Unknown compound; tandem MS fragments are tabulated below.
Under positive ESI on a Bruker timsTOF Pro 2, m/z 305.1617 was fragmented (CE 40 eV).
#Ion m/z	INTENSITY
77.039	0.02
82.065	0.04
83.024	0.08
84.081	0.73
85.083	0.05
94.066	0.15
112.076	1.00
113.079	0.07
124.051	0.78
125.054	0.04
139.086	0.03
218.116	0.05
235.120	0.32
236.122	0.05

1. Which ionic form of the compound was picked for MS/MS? [M+H]+
2. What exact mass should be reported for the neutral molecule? 304.1535
3. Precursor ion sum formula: C15H21N4O3+
4. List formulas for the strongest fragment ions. 124.051 C5H6N3O+, 112.076 C6H10NO+, 84.081 C5H10N+
5. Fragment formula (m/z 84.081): C5H10N+
6. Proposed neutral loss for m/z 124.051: C10H15NO2
7. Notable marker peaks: 84.081 = tetrahydropyridinium (piperidine type)
8. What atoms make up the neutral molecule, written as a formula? C15H20N4O3
9. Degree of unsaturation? 8
10. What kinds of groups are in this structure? amide, piperidine
11. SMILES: c1(C)nc(-c2noc(C3CCN(C(=O)C(C)C)CC3)n2)co1
